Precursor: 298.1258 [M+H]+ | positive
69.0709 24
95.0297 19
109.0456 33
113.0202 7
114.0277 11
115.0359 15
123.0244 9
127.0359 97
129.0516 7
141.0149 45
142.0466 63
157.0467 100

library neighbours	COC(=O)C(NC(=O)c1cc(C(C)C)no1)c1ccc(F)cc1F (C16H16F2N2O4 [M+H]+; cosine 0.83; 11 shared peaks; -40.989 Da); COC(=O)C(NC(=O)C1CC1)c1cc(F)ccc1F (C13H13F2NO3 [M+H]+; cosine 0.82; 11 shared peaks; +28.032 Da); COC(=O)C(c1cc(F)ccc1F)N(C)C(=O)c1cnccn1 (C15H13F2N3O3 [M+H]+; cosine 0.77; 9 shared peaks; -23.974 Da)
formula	C15H17F2NO3
precursor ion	C15H18F2NO3+
fragments	157.0467 C8H7F2O+, 142.0466 C7H6F2N+, 141.0149 C7H3F2O+, 129.0516 C7H7F2+, 127.0359 C7H5F2+, 115.0359 C6H5F2+, 114.0277 C6H4F2+, 69.0709 C5H9+
smiles	COC(=O)C(NC(=O)C1CCCC1)c1cc(F)ccc1F
instrument	Bruker timsTOF Pro 2
collision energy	60 eV
ccs	164.3
